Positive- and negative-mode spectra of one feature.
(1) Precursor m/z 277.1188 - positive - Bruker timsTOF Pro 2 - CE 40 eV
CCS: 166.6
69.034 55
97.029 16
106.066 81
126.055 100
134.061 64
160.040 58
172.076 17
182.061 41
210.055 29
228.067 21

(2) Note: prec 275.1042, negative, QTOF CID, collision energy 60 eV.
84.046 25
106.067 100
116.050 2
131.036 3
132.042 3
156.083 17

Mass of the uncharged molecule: 276.1115 from 277.1188 as [M+H]+, 276.1115 from 275.1042 as [M-H]-.
Formula	C14H16N2O4
Fragments	from the [M+H]+ precursor, 160.040 C9H6NO2+; 134.061 C8H8NO+; 126.055 C6H8NO2+; 106.066 C7H8N+; 69.034 C4H5O+
Smiles	c1(NC(=O)C2(C(=O)NC)CC2)cc(C(=O)O)ccc1C
